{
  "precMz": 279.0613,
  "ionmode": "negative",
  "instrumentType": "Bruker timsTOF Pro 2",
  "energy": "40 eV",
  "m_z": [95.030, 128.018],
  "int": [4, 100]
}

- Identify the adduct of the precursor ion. [M-H]-
- Neutral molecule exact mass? 280.0682
- Candidate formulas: C9H16ClF3O4 (-1.2 ppm), C13H13FN2O2S (+1.4 ppm), C10H14F2N2O3S (-2.7 ppm); 43 CHNOPSFCl formulas within 10 ppm
- Which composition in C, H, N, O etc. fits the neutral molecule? C13H13FN2O2S
- SMILES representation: COCc1ncc(C(=O)NCc2ccc(F)cc2)s1
